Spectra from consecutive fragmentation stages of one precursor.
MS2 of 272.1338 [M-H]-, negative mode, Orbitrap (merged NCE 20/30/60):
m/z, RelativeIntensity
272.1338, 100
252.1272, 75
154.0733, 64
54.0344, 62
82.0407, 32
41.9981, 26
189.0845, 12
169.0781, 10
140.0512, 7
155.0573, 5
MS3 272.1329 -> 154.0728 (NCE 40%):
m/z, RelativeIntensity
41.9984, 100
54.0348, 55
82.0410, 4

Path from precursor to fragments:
C11H16F2N5O- -(C6H8F2)-> C5H8N5O-
1. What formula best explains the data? C11H17F2N5O
2. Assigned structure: C1CC(F)(F)CCC1NC(=O)NCc1cnnn1C
3. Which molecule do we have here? 1-(4,4-difluorocyclohexyl)-3-[(1-methyl-1H-1,2,3-triazol-5-yl)methyl]urea
